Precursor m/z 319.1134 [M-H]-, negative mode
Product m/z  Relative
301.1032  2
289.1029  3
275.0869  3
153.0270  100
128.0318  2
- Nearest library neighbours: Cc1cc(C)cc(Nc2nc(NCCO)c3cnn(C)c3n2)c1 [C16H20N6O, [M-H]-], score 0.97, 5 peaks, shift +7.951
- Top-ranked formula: C14H14F2N6O
- Assign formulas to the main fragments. 275.0869 C12H9F2N6-
- Name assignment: 2-((6-((3,4-difluorophenyl)amino)-1-methyl-1H-pyrazolo[3,4-d]pyrimidin-4-yl)amino)ethanol
- Compound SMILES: Cn1ncc2c(NCCO)nc(Nc3ccc(F)c(F)c3)nc21
- MS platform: Orbitrap ID-X
- Energy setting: NCE 45
